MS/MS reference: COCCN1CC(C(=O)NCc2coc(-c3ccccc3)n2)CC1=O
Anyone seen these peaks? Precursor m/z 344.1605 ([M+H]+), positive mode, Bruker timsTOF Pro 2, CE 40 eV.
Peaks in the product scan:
质荷比, 相对强度, 归属
82.0656, 12, C5H8N+
88.0753, 11, C4H10NO+
103.0546, 100, 
105.0324, 12, 
110.0609, 38, C6H8NO+
121.0646, 7, 
130.0667, 29, C9H8N+
158.0606, 46, C10H8NO+
175.1124, 42, 
260.1641, 17, 
